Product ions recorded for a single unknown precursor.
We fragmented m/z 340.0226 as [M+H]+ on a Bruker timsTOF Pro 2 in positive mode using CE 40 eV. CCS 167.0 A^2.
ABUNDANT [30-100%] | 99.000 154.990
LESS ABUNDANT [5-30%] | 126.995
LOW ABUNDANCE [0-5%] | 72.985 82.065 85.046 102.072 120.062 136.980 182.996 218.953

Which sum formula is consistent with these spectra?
C12H12ClF2NO4S
Molecular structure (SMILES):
O=C(O)c1ccc(S(=O)(=O)NC2CCCC2(F)F)c(Cl)c1
